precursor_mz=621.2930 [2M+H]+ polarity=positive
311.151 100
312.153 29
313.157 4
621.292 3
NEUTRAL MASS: 310.1430
FORMULA: C17H18N4O2
INSTRUMENT: Bruker timsTOF Pro 2
COLLISION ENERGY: 20 eV
CCS: 255.2
